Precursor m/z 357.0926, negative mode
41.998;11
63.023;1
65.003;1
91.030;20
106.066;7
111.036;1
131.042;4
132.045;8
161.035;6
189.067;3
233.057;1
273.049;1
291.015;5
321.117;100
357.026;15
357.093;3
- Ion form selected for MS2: [M+Cl]-
- Candidate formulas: C15H24F2OS2 (-1.4 ppm), C15H16F2N4O2 (-2.9 ppm), C7H18ClF3N8O (-3.8 ppm); 25 CHNOPSFCl formulas within 5 ppm
- Predicted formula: C15H16F2N4O2
- Which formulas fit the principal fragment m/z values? 321.117 C15H15F2N4O2-; 91.030 C5H3N2-; 41.998 CNO-
- What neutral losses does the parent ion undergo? ClH (hydrogen chloride) to 321.117
- List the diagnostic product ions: 41.998 = cyanate
- SMILES: C(F)(F)c1nn(C)cc1C(=O)Nc1cc(C(=O)NC)ccc1C
- Substance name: 3-(difluoromethyl)-1-methyl-N-[2-methyl-5-(methylcarbamoyl)phenyl]-1H-pyrazole-4-carboxamide
- Instrument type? Orbitrap ID-X
- Energy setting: stepped or merged NCE 15/20/60
